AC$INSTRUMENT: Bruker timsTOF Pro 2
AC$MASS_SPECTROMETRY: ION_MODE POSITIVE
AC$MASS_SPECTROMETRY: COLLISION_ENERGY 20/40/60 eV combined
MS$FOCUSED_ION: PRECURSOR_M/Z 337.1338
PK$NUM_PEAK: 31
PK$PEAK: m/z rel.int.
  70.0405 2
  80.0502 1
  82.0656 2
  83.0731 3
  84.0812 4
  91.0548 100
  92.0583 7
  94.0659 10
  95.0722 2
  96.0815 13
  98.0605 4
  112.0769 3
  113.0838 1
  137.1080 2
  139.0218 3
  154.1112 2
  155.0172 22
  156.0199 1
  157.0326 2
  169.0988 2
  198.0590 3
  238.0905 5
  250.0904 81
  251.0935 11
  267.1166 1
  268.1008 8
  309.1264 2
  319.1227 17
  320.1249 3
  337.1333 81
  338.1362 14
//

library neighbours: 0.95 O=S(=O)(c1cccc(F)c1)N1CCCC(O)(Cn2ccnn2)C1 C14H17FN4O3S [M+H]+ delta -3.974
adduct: [M+H]+
candidate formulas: C15H20N4O3S (+2.7 ppm), C16H13FN8 (+5.4 ppm), C15H17FN4O4 (+9.3 ppm); 65 CHNOPSFCl formulas within 10 ppm
formula: C15H20N4O3S
precursor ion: C15H21N4O3S+
groups: alcohol; sulfonamide; benzene ring; piperidine
smiles: n1(CC2(O)CCCN(S(=O)(=O)c3cccc(C)c3)C2)ccnn1
